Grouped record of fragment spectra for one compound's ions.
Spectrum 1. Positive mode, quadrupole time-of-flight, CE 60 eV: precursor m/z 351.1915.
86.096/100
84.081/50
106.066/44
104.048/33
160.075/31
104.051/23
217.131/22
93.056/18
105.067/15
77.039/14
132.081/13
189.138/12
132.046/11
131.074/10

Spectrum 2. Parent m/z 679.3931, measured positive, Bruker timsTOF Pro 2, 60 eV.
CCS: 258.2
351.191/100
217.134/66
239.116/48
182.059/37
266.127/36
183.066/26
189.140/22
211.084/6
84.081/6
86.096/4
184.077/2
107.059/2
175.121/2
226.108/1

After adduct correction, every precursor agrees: 328.2023 from 351.1915 as [M+Na]+; 328.2019 from 679.3931 as [2M+Na]+.
FORMULA	C17H24N6O
FRAGMENTS	from the [2M+Na]+ precursor, 351.191 C17H24N6NaO+, 239.116 C13H16N2NaO+, 217.134 C13H17N2O+, 189.140 C12H17N2+, 182.059 C10H9NNaO+
SMILES	CCCn1nnnc1CN(CC)C1CCN(c2ccccc2)C1=O
NAME	3-{ethyl[(1-propyl-1H-1,2,3,4-tetrazol-5-yl)methyl]amino}-1-phenylpyrrolidin-2-one
